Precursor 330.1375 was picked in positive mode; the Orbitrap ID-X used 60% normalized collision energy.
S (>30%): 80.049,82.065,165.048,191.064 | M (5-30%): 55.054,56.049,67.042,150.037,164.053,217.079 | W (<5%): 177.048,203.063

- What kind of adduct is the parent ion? [M+H]+
- Monoisotopic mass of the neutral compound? 329.1310
- What's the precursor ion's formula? C16H20N5OS+
- What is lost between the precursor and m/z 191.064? C6H9N3O
- What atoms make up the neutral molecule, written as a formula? C16H19N5OS
- Functional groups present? tertiary amine, aniline nitrogen, benzene ring, piperazine, thiazole
- Candidate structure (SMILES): Cc1nnc(CN2CCN(c3nc4c(C)cccc4s3)CC2)o1
